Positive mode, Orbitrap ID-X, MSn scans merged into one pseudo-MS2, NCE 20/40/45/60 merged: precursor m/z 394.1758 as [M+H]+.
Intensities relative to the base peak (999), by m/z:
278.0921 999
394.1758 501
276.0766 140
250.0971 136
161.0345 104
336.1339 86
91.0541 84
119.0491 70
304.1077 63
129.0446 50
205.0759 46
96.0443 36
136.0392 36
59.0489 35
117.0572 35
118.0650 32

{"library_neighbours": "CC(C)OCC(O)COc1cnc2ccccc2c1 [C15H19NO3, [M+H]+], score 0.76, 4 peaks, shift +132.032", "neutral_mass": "393.1689", "candidate_formulas": "C22H23N3O4 (-0.8 ppm), C13H25FN7O4P (-1.1 ppm), C19H24FN3O5 (-3.8 ppm); 47 CHNOPSFCl formulas within 5 ppm", "formula": "C22H23N3O4", "fragments": "336.1339 C19H18N3O3+, 304.1077 C18H14N3O2+, 278.0921 C16H12N3O2+, 276.0766 C16H10N3O2+, 250.0971 C15H12N3O+", "rdbe": "13", "class": "Diazanaphthalenes / Benzodiazines", "smiles": "C#Cc1cccc(Nc2ncnc3cc(OCCOC)c(OCCOC)cc23)c1", "name": "Erlotinib"}
